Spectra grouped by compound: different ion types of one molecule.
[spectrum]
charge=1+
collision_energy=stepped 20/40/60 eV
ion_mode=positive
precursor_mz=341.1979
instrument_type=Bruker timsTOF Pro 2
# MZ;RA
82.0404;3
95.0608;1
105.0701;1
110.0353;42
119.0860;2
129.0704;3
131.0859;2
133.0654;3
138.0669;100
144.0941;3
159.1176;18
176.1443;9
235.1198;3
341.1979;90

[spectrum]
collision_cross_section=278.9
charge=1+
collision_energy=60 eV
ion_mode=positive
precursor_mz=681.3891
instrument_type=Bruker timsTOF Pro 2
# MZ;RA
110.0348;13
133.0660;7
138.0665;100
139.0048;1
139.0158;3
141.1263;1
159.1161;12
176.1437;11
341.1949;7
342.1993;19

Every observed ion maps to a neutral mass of 340.1906 from 341.1979 as [M+H]+; 340.1909 from 681.3891 as [2M+H]+.
Formula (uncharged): C19H24N4O2. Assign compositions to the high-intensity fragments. from the [2M+H]+ precursor, 176.1437 C12H18N+; 159.1161 C12H15+; 138.0665 C6H8N3O+; 110.0348 C4H4N3O+. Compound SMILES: CCn1cc(NC(=O)C(=O)N2CCCC2c2cccc(C)c2C)cn1. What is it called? 2-[2-(2,3-dimethylphenyl)pyrrolidin-1-yl]-N-(1-ethyl-1H-pyrazol-4-yl)-2-oxoacetamide.
